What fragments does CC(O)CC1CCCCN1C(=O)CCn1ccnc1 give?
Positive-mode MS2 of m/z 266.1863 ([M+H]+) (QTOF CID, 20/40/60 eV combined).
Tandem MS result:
# mass/charge	relative abundance	assignment
67.0540	0.07	C5H7+
81.0700	0.04	C6H9+
84.0806	0.09	C5H10N+
109.1016	0.05	C8H13+
128.0708	0.09	C6H10NO2+
198.1495	1.00	C11H20NO2+
248.1757	0.04	C14H22N3O+
266.1871	0.62	C14H24N3O2+
